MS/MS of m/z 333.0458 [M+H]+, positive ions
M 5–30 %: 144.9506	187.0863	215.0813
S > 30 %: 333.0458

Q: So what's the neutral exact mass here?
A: 332.0386
Q: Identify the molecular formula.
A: C16H13ClN2O2S
Q: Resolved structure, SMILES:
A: Cc1coc(-c2cc(NC(=O)c3ccc(Cl)s3)ccc2C)n1
Q: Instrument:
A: Orbitrap ID-X
Q: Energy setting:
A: NCE 20
